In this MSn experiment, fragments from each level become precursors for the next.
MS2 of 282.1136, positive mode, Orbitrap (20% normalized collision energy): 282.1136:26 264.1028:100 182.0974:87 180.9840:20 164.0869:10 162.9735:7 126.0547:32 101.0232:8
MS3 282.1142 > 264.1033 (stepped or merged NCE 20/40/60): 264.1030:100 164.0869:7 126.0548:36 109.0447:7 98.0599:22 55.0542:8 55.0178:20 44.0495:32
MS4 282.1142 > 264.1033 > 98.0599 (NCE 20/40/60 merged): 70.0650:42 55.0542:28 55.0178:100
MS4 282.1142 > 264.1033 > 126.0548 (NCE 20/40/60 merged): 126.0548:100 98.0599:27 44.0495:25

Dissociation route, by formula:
C14H17FNO4+ -(H2O)-> C14H15FNO3+ -(C9H7FO2)-> C5H8NO+
C14H17FNO4+ -(H2O)-> C14H15FNO3+ -(C8H7FO)-> C6H8NO2+
Q: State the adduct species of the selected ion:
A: [M+H]+
Q: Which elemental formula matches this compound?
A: C14H16FNO4
Q: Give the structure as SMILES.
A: O=C(O)CCC(=O)N1CCOC(c2ccc(F)cc2)C1
